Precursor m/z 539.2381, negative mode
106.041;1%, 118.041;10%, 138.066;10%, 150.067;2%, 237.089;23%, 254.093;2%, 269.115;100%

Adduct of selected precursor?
[2M-H]-
Formula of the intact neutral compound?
C13H14N6O
Give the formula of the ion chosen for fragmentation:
C26H27N12O2-
Assigned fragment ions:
269.115 C13H13N6O-; 237.089 C12H9N6-; 118.041 C6H4N3-
Any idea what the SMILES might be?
C1(c2ncn[nH]2)CC(OC)CN1c1ccc(C#N)nc1
Instrument:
Bruker timsTOF Pro 2
CE:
40 eV
CCS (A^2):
275.8
